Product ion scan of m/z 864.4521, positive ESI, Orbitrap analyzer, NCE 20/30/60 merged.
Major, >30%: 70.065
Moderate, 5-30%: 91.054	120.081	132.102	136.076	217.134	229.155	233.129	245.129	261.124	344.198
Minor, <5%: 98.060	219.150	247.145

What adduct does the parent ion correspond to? [M+H]+. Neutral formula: C44H61N7O11. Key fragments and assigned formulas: 245.129 C14H17N2O2+; 229.155 C11H21N2O3+; 136.076 C8H10NO+; 120.081 C8H10N+; 70.065 C4H8N+. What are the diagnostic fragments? 136.076 = tyrosine immonium, 120.081 = phenylalanine immonium, 91.054 = benzyl/tropylium, 70.065 = pyrrolinium (proline/pyrrolidine immonium). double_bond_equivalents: 18. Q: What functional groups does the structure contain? carboxylic acid; amide; phenol; primary amine; benzene ring; pyrrolidine. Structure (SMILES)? CCC(C)C(NC(=O)C1CCCN1C(=O)C(CCC(=O)O)NC(=O)C(NC(=O)C(Cc1ccccc1)NC(=O)C1CCCN1C(=O)C(N)Cc1ccc(O)cc1)C(C)C)C(=O)O. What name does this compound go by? H-Tyr-Pro-Phe-Val-Glu-Pro-Ile-OH.
